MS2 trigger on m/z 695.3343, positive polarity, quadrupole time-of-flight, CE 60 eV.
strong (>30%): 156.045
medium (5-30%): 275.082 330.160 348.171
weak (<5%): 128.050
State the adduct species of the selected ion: [2M+H]+. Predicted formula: C21H21N3O2. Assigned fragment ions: 348.171 C21H22N3O2+; 275.082 C17H11N2O2+; 156.045 C10H6NO+. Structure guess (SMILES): CCN(CC)C(=O)c1ccc(NC(=O)c2cccc3cccnc23)cc1.
